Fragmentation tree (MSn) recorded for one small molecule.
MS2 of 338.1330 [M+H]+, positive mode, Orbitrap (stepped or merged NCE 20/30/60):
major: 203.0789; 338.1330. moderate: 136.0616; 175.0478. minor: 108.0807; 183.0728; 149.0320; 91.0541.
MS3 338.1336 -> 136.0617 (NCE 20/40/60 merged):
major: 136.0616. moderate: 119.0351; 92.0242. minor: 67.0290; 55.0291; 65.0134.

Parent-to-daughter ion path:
C14H15F3N7+ -(C9H9F3N2)-> C5H6N5+
Determine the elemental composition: C14H14F3N7
Connectivity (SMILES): FC(F)(F)c1nc(CNc2ncnc3nc[nH]c23)c2n1CCCC2
